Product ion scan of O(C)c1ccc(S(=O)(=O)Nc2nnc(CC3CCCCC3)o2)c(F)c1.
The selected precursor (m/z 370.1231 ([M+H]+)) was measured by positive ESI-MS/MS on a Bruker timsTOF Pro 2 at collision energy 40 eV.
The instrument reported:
141.0354 1.00
189.0025 0.48 (C7H6FO3S+)
125.0406 0.25 (C7H6FO+)
95.0297 0.10 (C6H4F+)
110.0169 0.09
113.0405 0.04 (C6H6FO+)
97.0454 0.03 (C6H6F+)
77.0395 0.03
Collision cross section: 187.9
